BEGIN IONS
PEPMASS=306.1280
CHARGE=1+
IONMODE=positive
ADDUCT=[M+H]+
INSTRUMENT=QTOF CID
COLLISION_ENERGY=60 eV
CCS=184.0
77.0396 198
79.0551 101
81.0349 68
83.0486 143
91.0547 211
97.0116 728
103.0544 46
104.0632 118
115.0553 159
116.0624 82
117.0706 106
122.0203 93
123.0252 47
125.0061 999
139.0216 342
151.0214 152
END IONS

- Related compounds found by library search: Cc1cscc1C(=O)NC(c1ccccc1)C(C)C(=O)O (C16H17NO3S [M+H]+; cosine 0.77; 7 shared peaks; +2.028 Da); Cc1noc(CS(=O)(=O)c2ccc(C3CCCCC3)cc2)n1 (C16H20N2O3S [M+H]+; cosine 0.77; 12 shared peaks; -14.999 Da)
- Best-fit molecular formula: C15H19N3O2S
- Do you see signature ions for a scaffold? 91.0547 = benzyl/tropylium, 77.0396 = phenyl
- Structure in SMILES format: O=S(=O)(Cc1c[nH]nn1)c1ccc(C2CCCCC2)cc1
- Identify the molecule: 4-[(4-cyclohexylbenzenesulfonyl)methyl]-1H-1,2,3-triazole
